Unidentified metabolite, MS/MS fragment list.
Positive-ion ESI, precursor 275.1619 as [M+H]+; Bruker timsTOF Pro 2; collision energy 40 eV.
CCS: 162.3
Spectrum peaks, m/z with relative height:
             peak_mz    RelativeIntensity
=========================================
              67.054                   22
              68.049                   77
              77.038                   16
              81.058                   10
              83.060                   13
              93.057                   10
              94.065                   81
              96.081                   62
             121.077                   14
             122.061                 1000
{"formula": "C13H18N6O", "smiles": "Cc1ccc(C(=O)NC2CNCC2n2ccnn2)n1C", "name": "1,5-dimethyl-N-[(3R,4S)-4-(1H-1,2,3-triazol-1-yl)pyrrolidin-3-yl]-1H-pyrrole-2-carboxamide"}
